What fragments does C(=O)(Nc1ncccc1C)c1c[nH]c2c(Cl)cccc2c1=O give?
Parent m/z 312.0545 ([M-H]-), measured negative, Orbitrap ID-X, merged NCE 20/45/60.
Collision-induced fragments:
178.006=100, 312.054=65, 107.061=20, 142.029=6
